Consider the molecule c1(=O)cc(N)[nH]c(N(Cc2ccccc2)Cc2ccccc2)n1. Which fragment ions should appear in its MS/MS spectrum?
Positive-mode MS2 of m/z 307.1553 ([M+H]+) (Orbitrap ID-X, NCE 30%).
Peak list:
TALL, >30%:
91.0537 [C7H7+]
MEDIUM, 5-30%:
134.0596 181.1007 [C14H13+] 200.0816 [C11H10N3O+] 215.0923 [C11H11N4O+] 307.1554 [C18H19N4O+]
SHORT, <5%:
139.0609 [C5H7N4O+] 229.1079 [C12H13N4O+]
